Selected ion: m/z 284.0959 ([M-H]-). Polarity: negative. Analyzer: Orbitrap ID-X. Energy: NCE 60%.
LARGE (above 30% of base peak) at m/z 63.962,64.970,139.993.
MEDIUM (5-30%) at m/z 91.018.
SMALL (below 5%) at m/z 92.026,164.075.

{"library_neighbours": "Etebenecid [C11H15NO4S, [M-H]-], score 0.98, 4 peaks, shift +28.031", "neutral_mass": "285.1035", "formula": "C13H19NO4S", "smiles": "N(CCC)(CCC)S(=O)(=O)c1ccc(C(=O)O)cc1", "name": "probenecid"}
